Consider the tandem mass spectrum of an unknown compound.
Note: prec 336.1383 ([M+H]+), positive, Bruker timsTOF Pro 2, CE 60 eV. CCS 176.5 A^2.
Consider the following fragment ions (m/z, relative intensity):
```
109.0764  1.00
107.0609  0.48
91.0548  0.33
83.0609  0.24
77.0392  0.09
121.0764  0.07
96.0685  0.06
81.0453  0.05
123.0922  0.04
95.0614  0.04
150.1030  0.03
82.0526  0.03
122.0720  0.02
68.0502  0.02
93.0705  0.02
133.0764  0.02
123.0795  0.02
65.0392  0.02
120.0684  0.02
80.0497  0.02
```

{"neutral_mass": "335.1304", "precursor_ion": "C16H22N3O3S+", "fragments": "109.0764 C6H9N2+, 107.0609 C6H7N2+, 91.0548 C7H7+", "diagnostic_ions": "77.0392 = phenyl", "formula": "C16H21N3O3S", "rdbe": "8", "groups": "methoxy; sulfonamide; benzene ring; pyrrolidine; imidazole", "smiles": "COc1ccc(C)cc1S(=O)(=O)N1CCC(c2nccn2C)C1"}
